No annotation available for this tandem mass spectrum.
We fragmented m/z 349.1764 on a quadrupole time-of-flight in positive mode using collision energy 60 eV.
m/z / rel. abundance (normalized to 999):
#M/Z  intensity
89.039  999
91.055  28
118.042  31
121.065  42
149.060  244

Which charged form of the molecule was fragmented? [M+H]+
Best-fit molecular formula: C18H24N2O5
Putative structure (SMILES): N1(C2(C(=O)O)CCOC2)CCN(C(=O)c2ccc(COC)cc2)CC1
Compound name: 3-{4-[4-(methoxymethyl)benzoyl]piperazin-1-yl}oxolane-3-carboxylic acid
